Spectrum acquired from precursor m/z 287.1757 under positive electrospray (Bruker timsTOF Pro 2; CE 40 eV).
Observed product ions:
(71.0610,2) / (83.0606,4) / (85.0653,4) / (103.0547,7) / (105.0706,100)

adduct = [M+H]+
formula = C17H22N2O2
smiles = c1ccc(C)cc1CC(=O)N(CCC#N)C1CCOCC1
